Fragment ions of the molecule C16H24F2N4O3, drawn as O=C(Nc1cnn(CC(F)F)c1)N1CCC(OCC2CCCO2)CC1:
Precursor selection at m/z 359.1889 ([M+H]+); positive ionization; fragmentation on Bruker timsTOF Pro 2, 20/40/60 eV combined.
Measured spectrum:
strong (>30%): 110.061 212.129 [C11H18NO3+] 84.081 [C5H10N+] 257.121 [C11H15F2N4O+] 359.190 [C16H25F2N4O3+] 85.065 [C5H9O+]
medium (5-30%): 128.072 [C6H10NO2+] 67.055 [C5H7+]
Collision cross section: 178.4
